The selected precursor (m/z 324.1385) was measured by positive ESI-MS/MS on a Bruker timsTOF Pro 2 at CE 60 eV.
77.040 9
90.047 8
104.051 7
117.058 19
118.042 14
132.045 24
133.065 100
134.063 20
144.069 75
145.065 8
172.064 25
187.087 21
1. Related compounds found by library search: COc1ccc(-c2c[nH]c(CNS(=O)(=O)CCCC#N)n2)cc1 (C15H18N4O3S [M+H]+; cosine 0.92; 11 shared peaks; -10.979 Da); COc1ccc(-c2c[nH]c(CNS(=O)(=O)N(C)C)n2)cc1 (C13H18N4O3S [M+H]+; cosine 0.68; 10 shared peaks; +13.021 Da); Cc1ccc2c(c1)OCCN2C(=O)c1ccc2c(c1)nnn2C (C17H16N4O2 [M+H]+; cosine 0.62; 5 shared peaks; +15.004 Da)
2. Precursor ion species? [M+H]+
3. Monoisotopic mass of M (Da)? 323.1304
4. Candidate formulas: C15H21N3O3S (+2.7 ppm), C13H23F2N3S2 (+3.3 ppm), C12H19F2N3O5 (+6.0 ppm); 42 CHNOPSFCl formulas within 10 ppm
5. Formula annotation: C15H21N3O3S
6. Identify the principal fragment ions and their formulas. 187.087 C11H11N2O+; 172.064 C10H8N2O+; 144.069 C9H8N2+
7. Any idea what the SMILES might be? CCCCS(=O)(=O)NCc1nc(-c2ccc(OC)cc2)c[nH]1
